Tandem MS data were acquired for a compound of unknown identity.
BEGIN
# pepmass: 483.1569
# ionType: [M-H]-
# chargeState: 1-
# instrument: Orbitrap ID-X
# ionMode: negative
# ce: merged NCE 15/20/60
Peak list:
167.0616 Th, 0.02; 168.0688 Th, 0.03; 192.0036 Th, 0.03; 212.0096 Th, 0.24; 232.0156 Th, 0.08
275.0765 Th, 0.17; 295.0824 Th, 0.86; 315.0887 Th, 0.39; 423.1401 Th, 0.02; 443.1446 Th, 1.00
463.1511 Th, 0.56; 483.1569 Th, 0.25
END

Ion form [M-H]-; neutral M computed as 483.1569 + 1.0073 = 484.1642.
Note: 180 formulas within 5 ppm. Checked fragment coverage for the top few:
C19H32ClF2N4O2PS +0.3 ppm, 99%
C23H27F3N2O4S -0.4 ppm, 99%
C19H26F2N8OS2 +0.6 ppm, 99%
C24H23F3N6S -3.1 ppm, 99%
Tie-break: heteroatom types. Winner C24H23F3N6S (-3.1 ppm, RDBE 15); runner-up C23H27F3N2O4S needs more element kinds.
Given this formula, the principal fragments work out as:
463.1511 C24H21F2N6S-, loss of hydrogen fluoride (FH)
443.1446 C24H20FN6S-, loss of F2H2
315.0887 C13H14F3N4S-, loss of C11H8N2
295.0824 C13H13F2N4S-, loss of C11H9FN2
275.0765 C13H12FN4S-, loss of C11H10F2N2
232.0156 C8H5F3N3S-, loss of C16H17N3
212.0096 C8H4F2N3S-, loss of C16H18FN3
Annotated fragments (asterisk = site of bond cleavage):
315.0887 *N1CCC(Nc2ncnc3sc(CC(F)(F)F)cc23)CC1
232.0156 *Nc1ncnc2sc(CC(F)(F)F)cc12
It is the C24H23F3N6S compound drawn as Cc1c(CN2CCC(Nc3ncnc4sc(CC(F)(F)F)cc34)CC2)ccc2[nH]c(C#N)cc12.
